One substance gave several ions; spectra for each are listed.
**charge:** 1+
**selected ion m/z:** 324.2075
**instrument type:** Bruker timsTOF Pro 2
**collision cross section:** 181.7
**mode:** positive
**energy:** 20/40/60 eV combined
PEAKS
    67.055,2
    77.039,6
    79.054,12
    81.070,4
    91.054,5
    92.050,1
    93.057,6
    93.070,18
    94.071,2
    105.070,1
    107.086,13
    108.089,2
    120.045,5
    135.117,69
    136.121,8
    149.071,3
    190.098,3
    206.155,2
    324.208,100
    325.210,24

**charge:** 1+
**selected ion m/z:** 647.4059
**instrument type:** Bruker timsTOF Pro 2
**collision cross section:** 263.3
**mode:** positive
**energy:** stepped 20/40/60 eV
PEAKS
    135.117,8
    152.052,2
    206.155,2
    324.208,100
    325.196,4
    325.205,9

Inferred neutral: 323.2002 from 324.2075 as [M+H]+; 323.1993 from 647.4059 as [2M+H]+
Question: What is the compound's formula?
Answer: C20H25N3O
Question: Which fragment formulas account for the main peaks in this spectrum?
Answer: from the [M+H]+ precursor, 135.117 C10H15+; 107.086 C8H11+; 93.070 C7H9+; 79.054 C6H7+; 77.039 C6H5+
Question: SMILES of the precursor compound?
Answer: C1C2CC3CC(C2)CC1(N(CCC#N)C(=O)Cc1cccnc1)C3
Question: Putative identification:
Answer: N-(adamantan-1-yl)-N-(2-cyanoethyl)-2-(pyridin-3-yl)acetamide
